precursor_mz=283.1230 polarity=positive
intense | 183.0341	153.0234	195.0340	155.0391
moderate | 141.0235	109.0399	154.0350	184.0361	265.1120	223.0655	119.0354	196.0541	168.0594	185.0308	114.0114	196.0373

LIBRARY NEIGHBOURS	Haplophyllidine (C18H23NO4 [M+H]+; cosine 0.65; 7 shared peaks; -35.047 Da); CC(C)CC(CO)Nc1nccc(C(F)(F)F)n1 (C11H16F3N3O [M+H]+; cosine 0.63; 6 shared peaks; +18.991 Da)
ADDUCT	[M+H]+
NEUTRAL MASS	282.1150
CANDIDATE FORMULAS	C12H18N4O2S (+2.4 ppm), C7H13F3N8O (-2.5 ppm), C17H15FN2O (-4.0 ppm), C9H22N4O2S2 (-9.6 ppm); 25 CHNOPSFCl formulas within 10 ppm
FORMULA	C12H18N4O2S
FRAGMENTS	265.1120 C12H17N4OS+, 223.0655 C9H11N4OS+, 195.0340 C7H7N4OS+, 183.0341 C6H7N4OS+, 155.0391 C5H7N4S+, 153.0234 C5H5N4S+, 141.0235 C4H5N4S+, 119.0354 C5H3N4+
RDBE	6
GROUPS	lactam; alcohol; thioether; pyrimidine
SMILES	CCC(O)(CC)CNc1ncnc2c1NC(=O)CS2
INSTRUMENT	Bruker timsTOF Pro 2
COLLISION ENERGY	40 eV
CCS	167.6
